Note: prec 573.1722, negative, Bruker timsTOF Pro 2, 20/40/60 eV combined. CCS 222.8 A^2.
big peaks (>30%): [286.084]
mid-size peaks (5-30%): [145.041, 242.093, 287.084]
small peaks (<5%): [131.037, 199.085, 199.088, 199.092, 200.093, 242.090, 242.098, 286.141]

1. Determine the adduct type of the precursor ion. [2M-H]-
2. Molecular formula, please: C14H13N3O4
3. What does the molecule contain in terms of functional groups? carboxylic acid, amide, benzene ring, pyrrolidine
4. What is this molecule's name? 1-(4-oxo-3,4-dihydrophthalazine-1-carbonyl)pyrrolidine-2-carboxylic acid
5. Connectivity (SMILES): O=C(O)C1CCCN1C(=O)c1n[nH]c(=O)c2ccccc12
